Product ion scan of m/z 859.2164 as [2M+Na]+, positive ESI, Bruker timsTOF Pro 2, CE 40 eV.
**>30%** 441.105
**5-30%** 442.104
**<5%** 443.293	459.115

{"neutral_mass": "418.1133", "formula": "C19H22N4O3S2", "precursor_ion": "C38H44N8NaO6S4+"}
